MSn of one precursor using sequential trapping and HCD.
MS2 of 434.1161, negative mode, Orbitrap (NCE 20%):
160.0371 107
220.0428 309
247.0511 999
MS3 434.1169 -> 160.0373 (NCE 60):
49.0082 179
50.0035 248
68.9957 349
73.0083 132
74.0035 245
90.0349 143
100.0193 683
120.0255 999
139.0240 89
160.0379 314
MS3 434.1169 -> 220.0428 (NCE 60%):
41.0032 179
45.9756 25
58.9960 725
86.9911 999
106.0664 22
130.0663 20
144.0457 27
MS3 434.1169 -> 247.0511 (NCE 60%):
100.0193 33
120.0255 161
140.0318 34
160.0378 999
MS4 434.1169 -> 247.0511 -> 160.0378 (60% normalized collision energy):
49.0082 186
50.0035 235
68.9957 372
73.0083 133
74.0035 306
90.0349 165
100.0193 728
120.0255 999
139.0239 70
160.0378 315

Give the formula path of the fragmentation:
C21H19F3N3O2S- -(C10H9F3N2)-> C11H10NO2S-
adduct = [M-H]-
formula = C21H20F3N3O2S
smiles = FC(F)(F)c1cccc(N=C2SC(CC(=O)Nc3cccc(C)c3)C(=O)N2CC)c1
